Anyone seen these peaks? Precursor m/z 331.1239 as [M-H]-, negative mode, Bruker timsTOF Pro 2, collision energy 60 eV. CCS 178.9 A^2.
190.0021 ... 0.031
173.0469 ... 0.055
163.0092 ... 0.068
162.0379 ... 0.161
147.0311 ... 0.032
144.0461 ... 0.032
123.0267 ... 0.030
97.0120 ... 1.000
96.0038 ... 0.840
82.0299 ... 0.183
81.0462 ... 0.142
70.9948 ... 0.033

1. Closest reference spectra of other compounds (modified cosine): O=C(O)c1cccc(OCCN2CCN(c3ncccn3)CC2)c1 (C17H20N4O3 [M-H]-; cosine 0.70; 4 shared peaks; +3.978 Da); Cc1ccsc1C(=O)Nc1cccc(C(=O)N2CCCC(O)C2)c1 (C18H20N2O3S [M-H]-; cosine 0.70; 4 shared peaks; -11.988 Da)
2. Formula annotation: C16H20N4O2S
3. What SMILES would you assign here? Cc1sccc1C(=O)NC1CCC(=O)N(C)C1c1ccnn1C
